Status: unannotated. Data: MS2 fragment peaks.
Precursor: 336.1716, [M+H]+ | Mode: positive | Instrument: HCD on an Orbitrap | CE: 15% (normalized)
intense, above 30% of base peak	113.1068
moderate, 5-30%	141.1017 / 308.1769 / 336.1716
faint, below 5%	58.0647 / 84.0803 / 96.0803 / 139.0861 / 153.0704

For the [M+H]+ case the neutral comes to 336.1716 - 1.0073 = 335.1643 Da.
21 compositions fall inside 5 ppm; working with C17H22FN3O3 (-0.6 ppm; RDBE 8).
Product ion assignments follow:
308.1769 C16H23FN3O2+, loss of carbon monoxide (CO)
141.1017 C7H13N2O+, loss of C10H10FNO2
113.1068 C6H13N2+, loss of C11H10FNO3
Fragment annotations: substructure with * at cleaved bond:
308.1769 *CN(CCN(*)C1CC1)C(=O)NCCc1ccc(OC)c(F)c1
141.1017 *N1CCN(C2CC2)C(=O)C1
The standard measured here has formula C17H22FN3O3 and structure COc1ccc(CCNC(=O)N2CCN(C3CC3)C(=O)C2)cc1F.
